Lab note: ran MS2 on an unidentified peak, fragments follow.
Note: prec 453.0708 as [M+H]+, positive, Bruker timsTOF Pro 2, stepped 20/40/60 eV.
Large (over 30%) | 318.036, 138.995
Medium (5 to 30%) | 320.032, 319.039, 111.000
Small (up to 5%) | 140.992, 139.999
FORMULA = C20H21ClN2O4S2
GROUPS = amide, benzene ring, thiophene, aryl chloride
SMILES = O=C(Nc1sc2c(c1C(=O)NC1CCS(=O)(=O)C1)CCCC2)c1ccc(Cl)cc1
